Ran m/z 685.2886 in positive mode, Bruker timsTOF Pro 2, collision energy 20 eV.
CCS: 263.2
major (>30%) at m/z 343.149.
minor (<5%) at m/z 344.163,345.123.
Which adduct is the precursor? [2M+H]+
Anyone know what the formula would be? C19H22N2O2S
Can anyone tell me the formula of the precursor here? C38H45N4O4S2+
